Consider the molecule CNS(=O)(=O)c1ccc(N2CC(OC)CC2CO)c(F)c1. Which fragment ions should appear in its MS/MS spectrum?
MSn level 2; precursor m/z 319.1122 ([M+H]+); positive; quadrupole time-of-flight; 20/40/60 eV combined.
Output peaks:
109.046,109 C7H6F+
136.056,309 C8H7FN+
148.057,176 C9H7FN+
175.080,216
269.076,386 C12H14FN2O2S+
287.087,140 C12H16FN2O3S+
301.103,172 C13H18FN2O3S+
319.113,999 C13H20FN2O4S+
